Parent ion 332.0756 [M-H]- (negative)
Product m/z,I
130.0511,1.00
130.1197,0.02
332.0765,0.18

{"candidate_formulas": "C12H23Cl2FNO2P (+0.4 ppm), C14H14F3NO5 (+1.4 ppm), C12H19N3O4S2 (+3.5 ppm); 77 CHNOPSFCl formulas within 10 ppm", "formula": "C14H14F3NO5", "fragments": "130.0511 C5H8NO3-", "smiles": "O=C(O)C1CN(C(=O)Cc2ccc(OC(F)(F)F)cc2)CCO1", "name": "4-{2-[4-(trifluoromethoxy)phenyl]acetyl}morpholine-2-carboxylic acid", "instrument": "Bruker timsTOF Pro 2", "collision_energy": "20 eV", "ccs": "172.8"}
